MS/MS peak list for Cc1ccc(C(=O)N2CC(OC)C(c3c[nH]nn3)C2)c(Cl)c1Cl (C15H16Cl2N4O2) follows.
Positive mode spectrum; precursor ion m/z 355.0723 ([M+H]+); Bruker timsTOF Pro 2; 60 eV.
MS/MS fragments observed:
89.0387, 11
97.0514, 2
98.9997, 9
122.9996, 46
126.0050, 7
132.9603, 7
158.9770, 100
186.9712, 40
Ion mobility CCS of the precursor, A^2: 177.4
